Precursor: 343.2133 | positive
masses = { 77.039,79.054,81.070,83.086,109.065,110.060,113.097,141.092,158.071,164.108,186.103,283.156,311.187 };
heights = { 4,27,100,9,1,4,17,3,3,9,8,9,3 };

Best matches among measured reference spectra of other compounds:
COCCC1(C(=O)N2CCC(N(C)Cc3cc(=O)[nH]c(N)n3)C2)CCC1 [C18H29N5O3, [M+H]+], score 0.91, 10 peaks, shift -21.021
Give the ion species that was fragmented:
[M+H]+
What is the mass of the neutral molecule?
342.2056
Which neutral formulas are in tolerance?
C19H26N4O2 (+1.3 ppm), C16H27FN4O3 (-2.0 ppm), C12H23FN10O (+5.8 ppm), C16H32F2O3S (+5.8 ppm), C12H31N4O5P (+8.2 ppm); 34 CHNOPSFCl formulas within 10 ppm
Formula:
C19H26N4O2
Top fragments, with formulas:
113.097 C7H13O+, 81.070 C6H9+, 79.054 C6H7+
Name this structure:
6-({1-[1-(2-methoxyethyl)cyclobutanecarbonyl]piperidin-4-yl}amino)pyridine-3-carbonitrile
What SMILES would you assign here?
COCCC1(C(=O)N2CCC(Nc3ccc(C#N)cn3)CC2)CCC1
Which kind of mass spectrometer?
Bruker timsTOF Pro 2
Energy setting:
40 eV
CCS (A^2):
186.5
